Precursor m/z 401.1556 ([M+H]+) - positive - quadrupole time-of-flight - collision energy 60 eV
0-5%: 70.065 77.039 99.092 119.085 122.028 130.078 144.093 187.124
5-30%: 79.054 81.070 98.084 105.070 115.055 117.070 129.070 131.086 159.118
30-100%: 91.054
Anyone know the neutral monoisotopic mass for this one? 400.1490
State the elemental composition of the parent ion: C18H29N2O4S2+
Assigned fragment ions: 131.086 C10H11+, 117.070 C9H9+, 105.070 C8H9+, 98.084 C5H10N2+, 91.054 C7H7+
Give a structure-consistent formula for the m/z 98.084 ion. C5H10N2+
Precursor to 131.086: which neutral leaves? C8H18N2O4S2
Which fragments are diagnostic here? 91.054 = benzyl/tropylium; 77.039 = phenyl
Identify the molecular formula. C18H28N2O4S2
Double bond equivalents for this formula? 6
Which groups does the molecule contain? sulfonamide; benzene ring
What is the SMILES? CS(=O)(=O)N1CCCN(S(=O)(=O)c2ccc(C3CCCCC3)cc2)CC1
